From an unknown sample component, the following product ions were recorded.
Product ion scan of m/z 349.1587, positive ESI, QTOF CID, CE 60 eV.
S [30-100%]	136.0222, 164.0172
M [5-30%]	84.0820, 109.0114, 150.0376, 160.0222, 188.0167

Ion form [M+H]+; neutral M computed as 349.1587 - 1.0073 = 348.1514.
Accurate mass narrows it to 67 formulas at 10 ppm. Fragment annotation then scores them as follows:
C18H24N2O3S +1.9 ppm, 95%
C12H25N6O2PS +4.9 ppm, 91%
C16H21FN6S -5.2 ppm, 63%
In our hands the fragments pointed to C18H24N2O3S: +1.9 ppm, RDBE 8.
Fragment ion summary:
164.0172 C8H6NOS+, loss of C10H19NO2
160.0222 C9H6NS+, loss of C9H19NO3
150.0376 C8H8NS+, loss of C10H17NO3
136.0222 C7H6NS+, loss of C11H19NO3
84.0820 C5H10N+, loss of C13H15NO3S; tetrahydropyridinium (piperidine type)
Everything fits 2-[2-oxo-2-(3-propoxypiperidin-1-yl)ethyl]-3,4-dihydro-2H-1,4-benzothiazin-3-one, C18H24N2O3S, SMILES C1CCC(OCCC)CN1C(=O)CC1Sc2ccccc2NC1=O.
